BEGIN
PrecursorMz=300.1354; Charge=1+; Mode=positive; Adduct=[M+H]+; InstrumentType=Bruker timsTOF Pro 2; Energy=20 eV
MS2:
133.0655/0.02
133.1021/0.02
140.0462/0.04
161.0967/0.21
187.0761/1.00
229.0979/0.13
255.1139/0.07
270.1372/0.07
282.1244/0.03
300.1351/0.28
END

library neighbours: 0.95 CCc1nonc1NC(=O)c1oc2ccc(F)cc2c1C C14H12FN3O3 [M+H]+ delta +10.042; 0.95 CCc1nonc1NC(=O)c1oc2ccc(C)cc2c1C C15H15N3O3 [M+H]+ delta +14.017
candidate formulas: C16H17N3O3 (+3.8 ppm), C14H19F2N3S (+4.5 ppm), C11H23FNO5P (-5.6 ppm), C13H18F5NO (-9.1 ppm), C16H20ClF2N (+9.7 ppm); 31 CHNOPSFCl formulas within 10 ppm
formula: C16H17N3O3
precursor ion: C16H18N3O3+
fragments: 187.0761 C12H11O2+; 161.0967 C11H13O+; 140.0462 C5H6N3O2+
smiles: CCc1ccc2oc(C(=O)Nc3nonc3CC)c(C)c2c1
